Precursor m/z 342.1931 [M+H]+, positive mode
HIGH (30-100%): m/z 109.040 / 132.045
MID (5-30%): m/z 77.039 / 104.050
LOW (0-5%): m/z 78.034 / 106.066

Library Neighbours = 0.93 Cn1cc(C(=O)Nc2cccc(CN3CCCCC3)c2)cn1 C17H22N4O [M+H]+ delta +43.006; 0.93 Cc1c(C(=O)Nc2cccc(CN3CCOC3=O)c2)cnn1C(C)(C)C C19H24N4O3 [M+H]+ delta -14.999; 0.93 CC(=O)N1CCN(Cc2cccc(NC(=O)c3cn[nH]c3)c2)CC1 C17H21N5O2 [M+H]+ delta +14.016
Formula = C18H23N5O2
Fragments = 132.045 C8H6NO+; 109.040 C5H5N2O+; 104.050 C7H6N+; 78.034 C5H4N+; 77.039 C6H5+
Smiles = c1(C(=O)Nc2cccc(CN3CCN(C(C)=O)CC3)c2)cnn(C)c1
Instrument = Bruker timsTOF Pro 2
Collision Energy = 60 eV
Ccs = 191.6
